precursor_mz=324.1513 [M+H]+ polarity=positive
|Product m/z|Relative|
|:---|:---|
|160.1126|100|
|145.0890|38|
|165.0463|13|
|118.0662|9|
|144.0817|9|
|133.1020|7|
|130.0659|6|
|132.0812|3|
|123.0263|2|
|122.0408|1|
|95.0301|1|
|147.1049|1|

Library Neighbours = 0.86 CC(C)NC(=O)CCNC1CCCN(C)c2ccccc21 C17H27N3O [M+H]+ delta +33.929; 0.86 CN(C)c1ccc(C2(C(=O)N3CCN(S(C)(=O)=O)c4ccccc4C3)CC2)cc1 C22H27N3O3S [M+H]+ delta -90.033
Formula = C19H18FN3O
Fragments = 165.0463 C8H6FN2O+, 160.1126 C11H14N+, 145.0890 C10H11N+
Smiles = Fc1ccc(-c2nnc(CNc3cccc4c3CCCC4)o2)cc1
Name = N-{[5-(4-fluorophenyl)-1,3,4-oxadiazol-2-yl]methyl}-5,6,7,8-tetrahydronaphthalen-1-amine
Instrument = Bruker timsTOF Pro 2
Collision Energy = 40 eV
Ccs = 183.8
